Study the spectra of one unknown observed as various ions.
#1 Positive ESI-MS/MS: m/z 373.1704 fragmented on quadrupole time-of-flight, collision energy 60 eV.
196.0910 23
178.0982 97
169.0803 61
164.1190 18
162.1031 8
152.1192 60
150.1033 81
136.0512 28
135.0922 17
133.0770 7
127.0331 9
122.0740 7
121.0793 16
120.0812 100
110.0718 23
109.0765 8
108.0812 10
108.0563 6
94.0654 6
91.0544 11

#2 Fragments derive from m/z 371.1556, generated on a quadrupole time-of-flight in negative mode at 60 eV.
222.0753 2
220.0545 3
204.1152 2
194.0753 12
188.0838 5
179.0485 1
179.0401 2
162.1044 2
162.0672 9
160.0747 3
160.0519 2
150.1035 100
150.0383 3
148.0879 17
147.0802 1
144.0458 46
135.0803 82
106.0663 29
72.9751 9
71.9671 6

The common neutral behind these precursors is 372.1631 from 373.1704 as [M+H]+; 372.1629 from 371.1556 as [M-H]-.
FORMULA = C19H24N4O2S
FRAGMENTS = from the [M-H]- precursor, 194.0753 C9H12N3S-, 162.0672 C8H8N3O-, 150.1035 C8H12N3-, 148.0879 C8H10N3-, 106.0663 C7H8N-
SMILES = Cc1cccc(NC(=O)CSCC(=O)Nc2c3c(nn2C)CCCC3)c1
